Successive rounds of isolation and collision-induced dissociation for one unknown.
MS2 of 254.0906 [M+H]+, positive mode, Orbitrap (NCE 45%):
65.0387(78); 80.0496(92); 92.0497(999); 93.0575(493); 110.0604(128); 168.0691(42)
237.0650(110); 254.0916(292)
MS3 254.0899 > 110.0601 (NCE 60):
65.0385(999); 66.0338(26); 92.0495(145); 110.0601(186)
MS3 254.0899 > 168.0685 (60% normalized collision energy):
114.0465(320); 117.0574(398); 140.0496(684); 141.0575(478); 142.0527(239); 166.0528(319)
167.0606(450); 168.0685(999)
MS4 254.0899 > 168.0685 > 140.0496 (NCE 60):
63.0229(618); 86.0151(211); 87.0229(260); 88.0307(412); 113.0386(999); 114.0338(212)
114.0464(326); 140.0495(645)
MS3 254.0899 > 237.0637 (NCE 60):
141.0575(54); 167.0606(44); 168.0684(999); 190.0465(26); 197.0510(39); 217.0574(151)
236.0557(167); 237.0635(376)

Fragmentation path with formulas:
C12H11F3N3+ -(CH3F3N)-> C11H8N2+ -(CH2N)-> C10H6N+
C12H11F3N3+ -(H3N)-> C12H8F3N2+
Q: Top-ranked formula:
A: C12H10F3N3
Q: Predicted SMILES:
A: FC(F)(F)c1ccnc(NCc2cccnc2)c1
